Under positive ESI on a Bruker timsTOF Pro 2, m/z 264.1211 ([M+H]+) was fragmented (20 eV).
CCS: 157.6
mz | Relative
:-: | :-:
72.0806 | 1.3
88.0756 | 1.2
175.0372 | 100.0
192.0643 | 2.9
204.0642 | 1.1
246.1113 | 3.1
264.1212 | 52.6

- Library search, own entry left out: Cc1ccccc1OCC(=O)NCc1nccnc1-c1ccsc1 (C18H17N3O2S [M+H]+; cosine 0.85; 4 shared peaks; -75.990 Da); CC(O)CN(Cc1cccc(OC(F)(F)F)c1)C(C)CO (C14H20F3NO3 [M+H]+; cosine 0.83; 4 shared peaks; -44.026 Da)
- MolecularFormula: C12H16F3NO2
- Give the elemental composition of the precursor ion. C12H17F3NO2+
- Peak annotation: 246.1113 C12H15F3NO+; 175.0372 C8H6F3O+
- Suggested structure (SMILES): CCC(CO)NCc1cccc(OC(F)(F)F)c1
